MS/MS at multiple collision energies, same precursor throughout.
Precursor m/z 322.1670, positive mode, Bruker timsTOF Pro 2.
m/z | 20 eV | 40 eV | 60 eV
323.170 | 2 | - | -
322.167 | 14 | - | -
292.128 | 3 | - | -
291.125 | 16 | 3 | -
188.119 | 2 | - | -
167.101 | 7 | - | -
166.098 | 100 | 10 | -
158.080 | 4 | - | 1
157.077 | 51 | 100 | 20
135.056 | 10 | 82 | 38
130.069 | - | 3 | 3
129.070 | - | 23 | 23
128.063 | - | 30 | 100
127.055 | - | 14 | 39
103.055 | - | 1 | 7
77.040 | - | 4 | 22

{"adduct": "[M+H]+", "formula": "C18H19N5O", "smiles": "CN(Cc1cc(-c2ccccc2)[nH]n1)C(=O)c1cc(C2CC2)[nH]n1"}
